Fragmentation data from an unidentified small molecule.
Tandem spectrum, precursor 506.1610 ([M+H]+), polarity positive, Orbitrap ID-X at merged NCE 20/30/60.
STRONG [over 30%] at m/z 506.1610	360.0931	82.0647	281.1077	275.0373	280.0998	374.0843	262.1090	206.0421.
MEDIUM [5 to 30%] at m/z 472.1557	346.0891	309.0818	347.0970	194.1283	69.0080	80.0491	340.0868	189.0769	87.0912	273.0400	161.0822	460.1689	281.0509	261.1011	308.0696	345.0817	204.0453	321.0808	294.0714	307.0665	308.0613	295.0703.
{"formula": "C21H24FN7O5S", "smiles": "n1cnc(Nc2ccc(S(C)(=O)=O)cc2F)c([N+](=O)[O-])c1N1CCC(c2nc(C(C)C)no2)CC1"}
